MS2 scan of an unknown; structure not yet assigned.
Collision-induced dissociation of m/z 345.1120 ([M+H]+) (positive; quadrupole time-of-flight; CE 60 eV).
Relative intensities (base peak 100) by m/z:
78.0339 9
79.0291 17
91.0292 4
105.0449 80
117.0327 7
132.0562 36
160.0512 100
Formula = C17H17ClN4O2
Smiles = Cc1nn2cccnc2c1C(=O)NCC(C)Oc1ccc(Cl)cc1
Name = N-[2-(4-chlorophenoxy)propyl]-2-methylpyrazolo[1,5-a]pyrimidine-3-carboxamide
